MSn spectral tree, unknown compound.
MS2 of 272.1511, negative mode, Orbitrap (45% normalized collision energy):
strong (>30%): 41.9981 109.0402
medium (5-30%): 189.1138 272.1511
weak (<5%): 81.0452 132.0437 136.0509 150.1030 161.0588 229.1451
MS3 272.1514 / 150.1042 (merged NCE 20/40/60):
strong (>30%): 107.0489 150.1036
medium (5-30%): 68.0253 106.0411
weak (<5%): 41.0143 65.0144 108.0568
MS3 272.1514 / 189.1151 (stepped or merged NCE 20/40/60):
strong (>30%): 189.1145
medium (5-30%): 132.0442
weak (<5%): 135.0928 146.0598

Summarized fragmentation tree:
C14H18N5O-, minus C6H6N2O gives C8H12N3-
adduct: [M-H]-
formula: C14H19N5O
smiles: Cc1cc(=O)[nH]c(CNc2cc(CC(C)C)ncn2)n1
